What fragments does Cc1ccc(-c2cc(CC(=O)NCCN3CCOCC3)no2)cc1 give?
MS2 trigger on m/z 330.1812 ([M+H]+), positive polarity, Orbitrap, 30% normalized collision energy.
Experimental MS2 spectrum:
mz:114.091; i:49
mz:123.055; i:55
mz:131.118; i:68
mz:200.071; i:40
mz:243.113; i:1000
mz:330.181; i:197
